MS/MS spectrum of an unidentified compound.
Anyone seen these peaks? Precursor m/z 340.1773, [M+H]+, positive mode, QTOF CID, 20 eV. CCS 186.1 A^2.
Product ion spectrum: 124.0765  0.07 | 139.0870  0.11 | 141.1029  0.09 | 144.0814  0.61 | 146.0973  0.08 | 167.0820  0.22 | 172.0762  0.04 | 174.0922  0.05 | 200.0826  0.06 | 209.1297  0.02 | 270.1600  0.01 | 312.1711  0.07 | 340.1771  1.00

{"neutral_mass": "339.1695", "precursor_ion": "C18H22N5O2+", "fragments": "200.0826 C11H10N3O+; 167.0820 C8H11N2O2+; 141.1029 C7H13N2O+; 139.0870 C7H11N2O+; 124.0765 C7H10NO+", "formula": "C18H21N5O2", "rdbe": "11", "groups": "amide, lactam, benzene ring, piperidine", "smiles": "Cc1c(CC(=O)N2CCCC3C(=O)NCC32)nnn1-c1ccccc1"}
